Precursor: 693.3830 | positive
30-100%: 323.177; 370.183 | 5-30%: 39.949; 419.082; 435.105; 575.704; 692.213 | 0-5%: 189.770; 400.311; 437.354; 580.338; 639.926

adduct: [2M+H]+
formula: C19H26N2O4
precursor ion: C38H53N4O8+
instrument: Bruker timsTOF Pro 2
collision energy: 60 eV
ccs: 237.3
